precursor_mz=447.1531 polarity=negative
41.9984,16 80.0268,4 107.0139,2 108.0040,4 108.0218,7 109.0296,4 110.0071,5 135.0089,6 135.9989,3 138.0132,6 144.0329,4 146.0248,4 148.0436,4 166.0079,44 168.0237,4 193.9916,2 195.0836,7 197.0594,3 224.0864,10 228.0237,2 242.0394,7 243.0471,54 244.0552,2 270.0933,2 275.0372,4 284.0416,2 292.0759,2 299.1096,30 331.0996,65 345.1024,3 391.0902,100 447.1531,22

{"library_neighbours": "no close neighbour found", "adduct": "[M-H]-", "formula": "C21H28N4O3S2", "neutral_losses": "C4H8 (butene) to 391.0902", "smiles": "c1cc(S(=O)(=O)N2CCCCC2)ccc1C(=O)Nc1c2c(nn1C(C)(C)C)CSC2", "instrument": "Orbitrap ID-X, MSn scans merged into one pseudo-MS2", "collision_energy": "stepped or merged NCE 20/40/60"}
